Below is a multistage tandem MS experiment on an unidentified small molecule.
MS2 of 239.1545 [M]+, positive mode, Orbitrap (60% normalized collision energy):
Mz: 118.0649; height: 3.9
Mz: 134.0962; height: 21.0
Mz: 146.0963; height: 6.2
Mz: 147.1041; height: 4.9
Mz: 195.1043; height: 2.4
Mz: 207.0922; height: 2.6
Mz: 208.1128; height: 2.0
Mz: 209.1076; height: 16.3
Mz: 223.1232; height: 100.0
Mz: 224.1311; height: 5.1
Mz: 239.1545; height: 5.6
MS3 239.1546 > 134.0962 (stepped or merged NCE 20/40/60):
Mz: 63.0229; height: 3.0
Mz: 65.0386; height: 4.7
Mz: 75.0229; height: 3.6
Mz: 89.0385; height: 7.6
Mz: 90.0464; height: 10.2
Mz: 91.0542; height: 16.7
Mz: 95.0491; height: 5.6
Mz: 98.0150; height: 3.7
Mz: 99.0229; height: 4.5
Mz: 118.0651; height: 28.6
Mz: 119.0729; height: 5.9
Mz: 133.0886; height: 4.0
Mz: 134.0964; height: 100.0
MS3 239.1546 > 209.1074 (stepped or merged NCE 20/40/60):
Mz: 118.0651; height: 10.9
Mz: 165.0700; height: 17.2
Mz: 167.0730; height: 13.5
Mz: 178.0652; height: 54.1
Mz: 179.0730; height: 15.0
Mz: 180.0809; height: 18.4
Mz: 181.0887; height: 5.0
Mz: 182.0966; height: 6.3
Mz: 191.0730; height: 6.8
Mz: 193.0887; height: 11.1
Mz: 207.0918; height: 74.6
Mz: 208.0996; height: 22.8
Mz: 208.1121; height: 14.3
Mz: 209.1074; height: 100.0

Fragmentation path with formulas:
C16H19N2+ -(C7H7N)-> C9H12N+
C16H19N2+ -(C2H6)-> C14H13N2+
{"formula": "C16H19N2+", "class": "Benzenoids > Benzene and substituted derivatives > Styrenes", "smiles": "CN(C)c1ccc(C=Cc2cccc[n+]2C)cc1"}
